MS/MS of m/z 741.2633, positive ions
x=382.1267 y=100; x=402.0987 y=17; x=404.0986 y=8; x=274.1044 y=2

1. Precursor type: [2M+Na]+
2. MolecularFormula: C19H21NO6
3. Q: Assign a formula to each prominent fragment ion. 382.1267 C19H21NNaO6+
4. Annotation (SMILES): COC(=O)c1cc(CN(C)C(=O)C2Oc3ccccc3OC2C)oc1C
5. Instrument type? Bruker timsTOF Pro 2
6. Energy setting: stepped 20/40/60 eV
7. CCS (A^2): 247.2
